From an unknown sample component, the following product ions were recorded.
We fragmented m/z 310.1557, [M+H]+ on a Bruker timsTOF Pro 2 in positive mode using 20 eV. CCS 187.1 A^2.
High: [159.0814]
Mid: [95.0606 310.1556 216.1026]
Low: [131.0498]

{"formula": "C18H19N3O2", "smiles": "O=C(CNC(=O)c1ccc(C2CCC2)cc1)Nc1cccnc1"}
